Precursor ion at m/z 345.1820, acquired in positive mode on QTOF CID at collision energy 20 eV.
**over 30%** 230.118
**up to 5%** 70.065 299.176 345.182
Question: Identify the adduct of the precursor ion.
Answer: [M+H]+
Question: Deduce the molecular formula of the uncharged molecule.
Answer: C19H24N2O4
Question: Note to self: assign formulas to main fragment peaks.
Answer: 230.118 C14H16NO2+
Question: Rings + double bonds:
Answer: 9
Question: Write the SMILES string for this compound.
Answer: O=C(NC1(C(=O)O)CCC1)c1ccc(CNC(=O)C2CCCC2)cc1
